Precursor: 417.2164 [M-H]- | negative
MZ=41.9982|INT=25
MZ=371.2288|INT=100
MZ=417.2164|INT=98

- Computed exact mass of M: 418.2250
- Empirical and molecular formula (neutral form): C18H34N4O5S
- What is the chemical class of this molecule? Organoheterocyclic compounds / Biotin and derivatives
- Functional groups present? amide, primary amine, urea, thioether
- What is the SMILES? C(COCCN)OCCOCCNC(=O)CCCCC1SCC2NC(=O)NC21
- What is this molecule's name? Biotin-PEG3-Amine
- Which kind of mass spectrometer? Orbitrap ID-X, MSn scans merged into one pseudo-MS2
- Collision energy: merged NCE 20/30/40/60
